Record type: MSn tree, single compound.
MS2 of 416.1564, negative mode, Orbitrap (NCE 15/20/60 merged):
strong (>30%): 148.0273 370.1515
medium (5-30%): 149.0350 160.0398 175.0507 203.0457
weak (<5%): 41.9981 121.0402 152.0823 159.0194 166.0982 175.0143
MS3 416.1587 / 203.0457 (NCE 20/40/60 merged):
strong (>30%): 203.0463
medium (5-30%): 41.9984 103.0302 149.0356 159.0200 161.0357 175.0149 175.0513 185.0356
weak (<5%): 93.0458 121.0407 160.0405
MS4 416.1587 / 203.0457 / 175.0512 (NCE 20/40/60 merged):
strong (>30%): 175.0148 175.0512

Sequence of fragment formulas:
C19H22N5O6-, minus C9H15N3O3 gives C10H7N2O3-, minus CO gives C9H7N2O2-
Which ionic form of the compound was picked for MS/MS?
[M+HCOO]-
Which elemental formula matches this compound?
C18H21N5O4
Translate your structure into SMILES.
Cc1noc(C2CCN(C(=O)Nc3ccc4c(c3)NC(=O)C(C)O4)CC2)n1
